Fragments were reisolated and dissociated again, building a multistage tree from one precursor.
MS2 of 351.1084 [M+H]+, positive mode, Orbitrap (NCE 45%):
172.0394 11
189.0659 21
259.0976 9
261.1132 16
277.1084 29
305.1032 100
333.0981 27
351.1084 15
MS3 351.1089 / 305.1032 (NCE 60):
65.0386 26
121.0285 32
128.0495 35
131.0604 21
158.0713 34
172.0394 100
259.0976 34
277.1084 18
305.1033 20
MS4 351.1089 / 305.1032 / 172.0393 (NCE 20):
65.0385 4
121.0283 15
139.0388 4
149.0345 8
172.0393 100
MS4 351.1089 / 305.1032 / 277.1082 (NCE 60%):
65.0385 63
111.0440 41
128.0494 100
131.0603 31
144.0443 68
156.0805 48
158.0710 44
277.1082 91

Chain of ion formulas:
C18H15N4O4+, minus CH2O2 gives C17H13N4O2+, minus CO gives C16H13N4O+
{"formula": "C18H14N4O4", "smiles": "O=C(O)c1cccc(Nc2ccnc(Nc3cccc(C(=O)O)c3)n2)c1"}
